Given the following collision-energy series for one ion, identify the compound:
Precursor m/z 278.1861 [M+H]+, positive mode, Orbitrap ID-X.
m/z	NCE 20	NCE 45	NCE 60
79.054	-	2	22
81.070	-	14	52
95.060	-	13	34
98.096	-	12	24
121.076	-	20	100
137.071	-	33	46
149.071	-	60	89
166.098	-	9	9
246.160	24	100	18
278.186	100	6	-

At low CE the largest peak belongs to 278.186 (C15H24N3O2+); by high CE, 121.076 (C7H9N2+) is largest.
{"fragments": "246.160 C14H20N3O+; 149.071 C8H9N2O+; 137.071 C7H9N2O+; 121.076 C7H9N2+; 98.096 C6H12N+; 95.060 C5H7N2+; 81.070 C6H9+; 79.054 C6H7+", "formula": "C15H23N3O2", "smiles": "COC1(CNC(=O)C2CCc3nccn3C2)CCCC1"}
